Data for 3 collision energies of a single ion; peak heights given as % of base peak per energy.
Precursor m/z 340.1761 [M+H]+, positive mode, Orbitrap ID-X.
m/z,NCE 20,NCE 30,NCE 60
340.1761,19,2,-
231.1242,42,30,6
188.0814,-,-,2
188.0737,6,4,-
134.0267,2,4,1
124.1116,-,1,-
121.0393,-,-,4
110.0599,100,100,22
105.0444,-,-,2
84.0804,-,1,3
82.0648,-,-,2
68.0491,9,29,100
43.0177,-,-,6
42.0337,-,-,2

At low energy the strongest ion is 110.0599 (C6H8NO+), but at high energy 68.0491 (C4H6N+) outgrows it.
Q: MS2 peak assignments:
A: 231.1242 C12H15N4O+, 110.0599 C6H8NO+, 68.0491 C4H6N+
Q: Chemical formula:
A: C18H21N5O2
Q: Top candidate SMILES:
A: Cc1noc(C)c1CN1CCCC(c2nc(-c3ccncc3)no2)C1
